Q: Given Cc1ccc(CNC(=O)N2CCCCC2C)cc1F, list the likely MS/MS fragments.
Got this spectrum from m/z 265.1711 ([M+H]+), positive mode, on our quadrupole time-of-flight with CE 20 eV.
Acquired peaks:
- low abundance [<5%]: 98.097 [C6H12N+]
- less abundant [5-30%]: 123.061 [C8H8F+] / 83.086 [C6H11+]
- abundant [>30%]: 100.113 [C6H14N+] / 265.172 [C15H22FN2O+] / 126.092 [C7H12NO+]
